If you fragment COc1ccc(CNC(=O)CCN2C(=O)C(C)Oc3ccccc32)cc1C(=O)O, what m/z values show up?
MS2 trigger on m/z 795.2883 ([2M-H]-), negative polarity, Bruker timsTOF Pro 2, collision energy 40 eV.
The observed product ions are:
Minor	234.0771 [C12H12NO4-],178.0873 [C10H12NO2-]
Moderate	325.1549 [C19H21N2O3-]
Major	353.1506 [C20H21N2O4-],397.1402 [C21H21N2O6-],162.0557 [C9H8NO2-]
